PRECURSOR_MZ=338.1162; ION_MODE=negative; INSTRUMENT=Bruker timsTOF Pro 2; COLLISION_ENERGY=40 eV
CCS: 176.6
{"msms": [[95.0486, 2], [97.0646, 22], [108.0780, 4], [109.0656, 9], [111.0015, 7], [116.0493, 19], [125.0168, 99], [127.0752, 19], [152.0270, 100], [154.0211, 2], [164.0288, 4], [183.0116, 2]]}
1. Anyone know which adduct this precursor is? [M-H]-
2. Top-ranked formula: C17H22ClNO4
3. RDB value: 7
4. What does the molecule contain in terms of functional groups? carboxylic acid; tertiary amine; benzene ring; morpholine; aryl chloride
5. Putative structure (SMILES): O=C(O)c1cccc(Cl)c1CN1CCOCC1CC1CCCO1
